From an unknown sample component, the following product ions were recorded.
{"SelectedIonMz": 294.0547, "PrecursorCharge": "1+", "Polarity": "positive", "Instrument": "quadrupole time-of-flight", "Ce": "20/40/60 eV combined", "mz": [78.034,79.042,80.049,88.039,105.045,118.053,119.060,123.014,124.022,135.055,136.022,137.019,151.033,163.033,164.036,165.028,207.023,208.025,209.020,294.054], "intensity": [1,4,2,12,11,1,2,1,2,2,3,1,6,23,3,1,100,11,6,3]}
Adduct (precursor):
[M+H]+
What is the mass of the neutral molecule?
293.0470
Fragment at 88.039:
C3H6NO2+
From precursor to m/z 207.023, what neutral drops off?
C3H5NO2
Neutral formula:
C12H11N3O4S
IHD?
9
Functional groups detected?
ester, carbamate, pyridine, thiazole
Canonical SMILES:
NC(=O)OCCOC(=O)c1cnc(-c2ccncc2)s1
